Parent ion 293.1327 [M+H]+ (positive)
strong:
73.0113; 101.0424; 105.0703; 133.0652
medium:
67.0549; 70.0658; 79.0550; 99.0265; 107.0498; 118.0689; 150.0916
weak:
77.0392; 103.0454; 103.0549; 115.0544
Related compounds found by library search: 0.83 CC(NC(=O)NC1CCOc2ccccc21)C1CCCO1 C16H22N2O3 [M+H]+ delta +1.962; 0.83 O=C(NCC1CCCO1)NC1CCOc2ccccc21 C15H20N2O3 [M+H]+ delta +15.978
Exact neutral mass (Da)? 292.1245
Formula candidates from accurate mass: C15H20N2O2S (+3.0 ppm), C12H19ClF2N4 (-4.1 ppm), C8H17FN8OS (+8.3 ppm); 29 CHNOPSFCl formulas within 10 ppm
Anyone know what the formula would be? C15H20N2O2S
What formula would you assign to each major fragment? 133.0652 C9H9O+; 105.0703 C8H9+; 101.0424 C5H9S+
Putative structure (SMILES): CSC1(CNC(=O)NC2COc3ccccc3C2)CC1
MS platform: Bruker timsTOF Pro 2
CE: 40 eV
Collision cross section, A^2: 169.4
